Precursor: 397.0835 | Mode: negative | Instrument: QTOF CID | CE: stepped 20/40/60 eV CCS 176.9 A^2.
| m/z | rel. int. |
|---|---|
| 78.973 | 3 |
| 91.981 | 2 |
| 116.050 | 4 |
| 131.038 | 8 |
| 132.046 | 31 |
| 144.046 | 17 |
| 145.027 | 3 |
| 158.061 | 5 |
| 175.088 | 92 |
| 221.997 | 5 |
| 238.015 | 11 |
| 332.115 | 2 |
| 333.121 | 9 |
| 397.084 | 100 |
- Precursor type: [M-H]-
- Mass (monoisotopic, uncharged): 398.0912
- Candidate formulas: C18H17F3N2O3S (-1.1 ppm), C18H23ClN2O2S2 (+4.6 ppm), C11H20F2O13 (+9.0 ppm), C15H21F3N2O3S2 (-9.5 ppm); 219 CHNOPSFCl formulas within 10 ppm
- Which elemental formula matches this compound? C18H17F3N2O3S
- Composition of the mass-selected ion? C18H16F3N2O3S-
- Identify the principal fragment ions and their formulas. 238.015 C8H7F3NO2S-, 175.088 C10H11N2O-, 144.046 C9H6NO-, 132.046 C8H6NO-, 131.038 C8H5NO-
- SMILES: O=C1Cc2ccccc2N1CCNS(=O)(=O)Cc1ccccc1C(F)(F)F
